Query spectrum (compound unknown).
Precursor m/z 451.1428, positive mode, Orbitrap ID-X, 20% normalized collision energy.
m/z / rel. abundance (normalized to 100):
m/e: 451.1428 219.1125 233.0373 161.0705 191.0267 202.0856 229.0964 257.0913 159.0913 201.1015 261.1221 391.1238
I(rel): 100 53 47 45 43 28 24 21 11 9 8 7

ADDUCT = [M+H]+
FORMULA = C23H22N4O4S
SMILES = c12ccccc1[nH]c(CSCC(=O)NC(Cc1c[nH]c3ccccc13)C(=O)OC)nc2=O
